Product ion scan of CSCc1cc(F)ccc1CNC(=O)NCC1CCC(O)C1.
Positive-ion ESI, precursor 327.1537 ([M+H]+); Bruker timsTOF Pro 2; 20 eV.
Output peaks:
m/z (Th)|Relative [%]|assignment
116.1073|6|C6H14NO+
123.0607|9|C8H8F+
169.0487|100|C9H10FS+
186.0749|14|C9H13FNS+
309.1434|3|C16H22FN2OS+
327.1539|5|C16H24FN2O2S+
CCS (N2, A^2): 177.0
